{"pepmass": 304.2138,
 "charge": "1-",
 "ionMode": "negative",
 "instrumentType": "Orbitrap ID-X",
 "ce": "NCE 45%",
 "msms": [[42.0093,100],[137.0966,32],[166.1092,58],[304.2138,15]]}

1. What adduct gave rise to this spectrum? [M-H]-
2. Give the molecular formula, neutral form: C16H27N5O
3. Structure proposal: CC1CCCCC1CC(=O)N1CCCC(Cc2nn[nH]n2)C1
